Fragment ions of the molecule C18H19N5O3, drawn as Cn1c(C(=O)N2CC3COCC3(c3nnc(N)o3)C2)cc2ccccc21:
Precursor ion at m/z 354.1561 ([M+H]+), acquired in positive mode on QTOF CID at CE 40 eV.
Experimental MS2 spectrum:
m=89.0393 i=9;
m=130.0655 i=10 <C9H8N+>;
m=158.0605 i=100 <C10H8NO+>
Ion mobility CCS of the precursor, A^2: 250.4
